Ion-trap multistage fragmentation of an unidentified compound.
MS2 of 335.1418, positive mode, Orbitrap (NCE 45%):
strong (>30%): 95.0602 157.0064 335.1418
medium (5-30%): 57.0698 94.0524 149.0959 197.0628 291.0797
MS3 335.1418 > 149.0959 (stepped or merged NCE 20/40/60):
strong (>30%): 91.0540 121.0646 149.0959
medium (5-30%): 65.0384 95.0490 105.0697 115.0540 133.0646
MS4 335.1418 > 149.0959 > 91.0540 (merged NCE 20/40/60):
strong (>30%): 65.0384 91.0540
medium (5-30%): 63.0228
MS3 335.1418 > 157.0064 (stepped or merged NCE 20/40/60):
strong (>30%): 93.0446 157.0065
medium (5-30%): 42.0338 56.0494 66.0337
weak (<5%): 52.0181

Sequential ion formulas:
C17H23N2O3S+ -(C7H10N2O2S)-> C10H13O+ -(C3H6O)-> C7H7+
C17H23N2O3S+ -(C12H18O)-> C5H5N2O2S+
adduct	[M+H]+
formula	C17H22N2O3S
smiles	CCOc1ccc(C(C)(C)C)cc1S(=O)(=O)Nc1ccncc1
